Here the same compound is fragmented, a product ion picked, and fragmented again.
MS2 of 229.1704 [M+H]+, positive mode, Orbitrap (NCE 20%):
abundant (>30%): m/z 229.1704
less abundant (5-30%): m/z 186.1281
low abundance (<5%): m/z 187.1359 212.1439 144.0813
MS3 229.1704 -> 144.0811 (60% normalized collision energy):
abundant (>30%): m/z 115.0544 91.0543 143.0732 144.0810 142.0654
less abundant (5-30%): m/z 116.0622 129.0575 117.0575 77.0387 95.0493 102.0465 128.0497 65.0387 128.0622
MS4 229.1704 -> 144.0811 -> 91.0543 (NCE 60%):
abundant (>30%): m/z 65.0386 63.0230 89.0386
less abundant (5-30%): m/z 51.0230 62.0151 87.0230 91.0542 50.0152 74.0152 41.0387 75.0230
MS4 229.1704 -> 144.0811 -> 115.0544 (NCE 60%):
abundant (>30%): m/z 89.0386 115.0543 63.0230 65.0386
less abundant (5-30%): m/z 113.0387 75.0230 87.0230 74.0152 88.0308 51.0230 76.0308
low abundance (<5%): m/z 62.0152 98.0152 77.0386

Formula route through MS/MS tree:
C15H21N2+ -(C5H11N)-> C10H10N+ -(C3H3N)-> C7H7+
C15H21N2+ -(C5H11N)-> C10H10N+ -(CH3N)-> C9H7+
Question: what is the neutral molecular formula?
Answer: C15H20N2
Question: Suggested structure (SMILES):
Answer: c1cc2c3c(c1)C1CCCC1CN3CCNC2
Question: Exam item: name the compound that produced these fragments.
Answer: Vabicaserin
